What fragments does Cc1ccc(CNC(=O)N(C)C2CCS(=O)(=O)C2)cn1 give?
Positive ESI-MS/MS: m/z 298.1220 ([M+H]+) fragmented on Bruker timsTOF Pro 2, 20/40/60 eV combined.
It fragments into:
[106.0660, 0.10]
[107.0740, 0.28]
[149.0720, 1.00]
[150.0690, 0.11]
[298.1232, 0.39]
